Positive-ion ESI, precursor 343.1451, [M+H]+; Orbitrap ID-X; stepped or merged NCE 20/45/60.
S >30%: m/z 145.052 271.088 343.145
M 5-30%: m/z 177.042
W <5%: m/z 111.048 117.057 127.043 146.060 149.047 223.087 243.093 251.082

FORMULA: C19H19FN2O3
SMILES: CC(C)(O)COc1ccc2c(Oc3ccc(N)cc3F)ccnc2c1
